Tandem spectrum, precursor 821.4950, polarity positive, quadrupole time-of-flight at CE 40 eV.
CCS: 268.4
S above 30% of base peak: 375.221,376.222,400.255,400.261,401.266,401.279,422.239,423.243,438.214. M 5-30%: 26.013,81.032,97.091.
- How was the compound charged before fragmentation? [2M+Na]+
- Theoretical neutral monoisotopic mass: 399.2522
- What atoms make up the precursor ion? C46H66N6NaO6+
- MS2 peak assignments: 81.032 C3H6NaO+
- Looking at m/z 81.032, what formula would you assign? C3H6NaO+
- Candidate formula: C23H33N3O3
- Ring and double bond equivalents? 9
- What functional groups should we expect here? amide; tertiary amine; carbamate; benzene ring; piperidine
- Resolved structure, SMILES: O=C(OCc1ccccc1)N1CCC(CN2CCCN(C(=O)C3CC3)CC2)CC1
